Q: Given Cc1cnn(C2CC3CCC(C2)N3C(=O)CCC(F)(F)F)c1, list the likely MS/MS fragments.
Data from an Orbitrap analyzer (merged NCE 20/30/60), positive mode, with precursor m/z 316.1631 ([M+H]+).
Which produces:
110.0960 999 C7H12N+
316.1632 835 C15H21F3N3O+
234.1100 492 C11H15F3NO+
68.0491 136 C4H6N+
91.0537 135 C7H7+
67.0538 121 C5H7+
93.0694 83 C7H9+
82.0646 30 C5H8N+
